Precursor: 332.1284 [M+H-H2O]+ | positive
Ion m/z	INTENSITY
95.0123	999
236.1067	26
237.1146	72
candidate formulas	C21H19NO4 (+0.8 ppm), C9H22F2N5O5P (-2.8 ppm), C16H20ClN5O2 (+3.3 ppm), C15H20N5O3P (+3.8 ppm), C11H26ClFN3O4P (-4.8 ppm); 33 CHNOPSFCl formulas within 5 ppm
formula	C21H19NO4
fragments	237.1146 C16H15NO+, 95.0123 C5H3O2+
name	N-{3-[1-methyl-2-(4-methylphenyl)-2-oxoethoxy]phenyl}-2-furamide
smiles	Cc1ccc(C(=O)C(C)Oc2cccc(NC(=O)c3ccco3)c2)cc1
instrument	Orbitrap ID-X
collision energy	60% (normalized)
